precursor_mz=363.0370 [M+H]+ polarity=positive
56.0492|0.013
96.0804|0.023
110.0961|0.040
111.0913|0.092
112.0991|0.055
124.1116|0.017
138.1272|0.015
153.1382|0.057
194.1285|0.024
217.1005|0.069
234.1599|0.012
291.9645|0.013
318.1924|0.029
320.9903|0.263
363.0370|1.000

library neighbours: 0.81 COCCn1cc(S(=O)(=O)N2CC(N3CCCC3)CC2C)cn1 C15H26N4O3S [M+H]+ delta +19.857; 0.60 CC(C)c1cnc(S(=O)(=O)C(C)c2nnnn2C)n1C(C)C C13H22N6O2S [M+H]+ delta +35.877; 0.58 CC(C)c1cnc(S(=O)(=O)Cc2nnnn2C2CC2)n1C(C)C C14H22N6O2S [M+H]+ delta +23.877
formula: C13H19BrN2O3S
fragments: 320.9903 C10H14BrN2O3S+; 217.1005 C9H17N2O2S+; 153.1382 C9H17N2+; 112.0991 C6H12N2+; 111.0913 C6H11N2+; 110.0961 C7H12N+
rdbe: 5
smiles: CC1CC(N2CCCC2)CN1S(=O)(=O)c1occc1Br
instrument: Orbitrap ID-X
collision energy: NCE 20
